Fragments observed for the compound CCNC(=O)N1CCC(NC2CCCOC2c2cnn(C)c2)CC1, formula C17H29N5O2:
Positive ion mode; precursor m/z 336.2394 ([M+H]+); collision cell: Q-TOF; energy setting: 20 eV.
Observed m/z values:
	84.082  2
	127.088  4
	155.119  7
	165.103  100
	172.145  24
	210.161  2
	222.161  5
	265.203  7
	336.240  18
Ion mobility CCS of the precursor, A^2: 178.9
